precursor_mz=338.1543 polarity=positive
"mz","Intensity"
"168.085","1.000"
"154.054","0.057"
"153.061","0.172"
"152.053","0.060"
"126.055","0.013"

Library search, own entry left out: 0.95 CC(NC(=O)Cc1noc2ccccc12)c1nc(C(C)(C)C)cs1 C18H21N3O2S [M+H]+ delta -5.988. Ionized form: [M+H]+. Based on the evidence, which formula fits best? C16H23N3O3S. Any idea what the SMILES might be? CC(NC(=O)CCN1C(=O)CCC1=O)c1nc(C(C)(C)C)cs1. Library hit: N-[1-(4-tert-butyl-1,3-thiazol-2-yl)ethyl]-3-(2,5-dioxopyrrolidin-1-yl)propanamide. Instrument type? Bruker timsTOF Pro 2. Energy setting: 40 eV. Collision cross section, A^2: 177.8.
